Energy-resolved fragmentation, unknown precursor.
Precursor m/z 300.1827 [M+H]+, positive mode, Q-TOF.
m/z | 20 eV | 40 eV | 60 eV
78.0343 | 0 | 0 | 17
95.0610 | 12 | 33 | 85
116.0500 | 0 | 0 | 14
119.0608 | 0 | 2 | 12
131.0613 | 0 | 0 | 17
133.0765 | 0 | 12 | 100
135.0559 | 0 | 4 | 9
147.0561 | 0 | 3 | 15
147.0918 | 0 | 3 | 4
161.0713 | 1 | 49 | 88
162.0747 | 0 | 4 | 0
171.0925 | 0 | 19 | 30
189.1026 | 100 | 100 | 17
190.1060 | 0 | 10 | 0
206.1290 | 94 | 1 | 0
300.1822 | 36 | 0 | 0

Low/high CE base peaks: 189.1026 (C11H13N2O+) / 133.0765 (C8H9N2+).
FORMULA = C16H21N5O
SMILES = CC(NC(=O)c1cccnc1N1CCCCC1)c1cn[nH]c1
